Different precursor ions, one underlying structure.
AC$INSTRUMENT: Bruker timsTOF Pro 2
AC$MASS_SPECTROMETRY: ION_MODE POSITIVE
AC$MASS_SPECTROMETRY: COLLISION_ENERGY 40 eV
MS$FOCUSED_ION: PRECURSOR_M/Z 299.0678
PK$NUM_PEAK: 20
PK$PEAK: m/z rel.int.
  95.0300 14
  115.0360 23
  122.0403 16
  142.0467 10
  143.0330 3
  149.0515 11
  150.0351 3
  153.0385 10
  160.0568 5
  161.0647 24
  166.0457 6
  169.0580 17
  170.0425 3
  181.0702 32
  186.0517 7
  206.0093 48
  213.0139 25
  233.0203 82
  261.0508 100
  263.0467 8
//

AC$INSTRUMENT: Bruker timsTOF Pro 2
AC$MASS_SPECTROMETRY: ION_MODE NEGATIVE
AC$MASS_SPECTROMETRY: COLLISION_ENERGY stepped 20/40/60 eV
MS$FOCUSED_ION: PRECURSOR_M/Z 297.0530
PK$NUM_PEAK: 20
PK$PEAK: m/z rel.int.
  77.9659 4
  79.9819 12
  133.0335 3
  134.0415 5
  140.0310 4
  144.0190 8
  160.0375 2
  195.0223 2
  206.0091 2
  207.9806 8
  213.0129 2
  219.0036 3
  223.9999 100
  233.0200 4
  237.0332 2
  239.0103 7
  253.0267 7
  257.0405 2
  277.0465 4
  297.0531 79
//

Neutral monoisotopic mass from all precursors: 298.0605 from 299.0678 as [M+H]+, 298.0603 from 297.0530 as [M-H]-.
formula	C10H13F3N2O3S
fragments	from the [M-H]- precursor, 253.0267 C8H8F3N2O2S-, 239.0103 C7H6F3N2O2S-, 223.9999 C7H5F3NO2S-, 144.0190 C7H3F3-, 79.9819 H2NO2S-
smiles	CC(O)CNc1ccc(S(N)(=O)=O)cc1C(F)(F)F
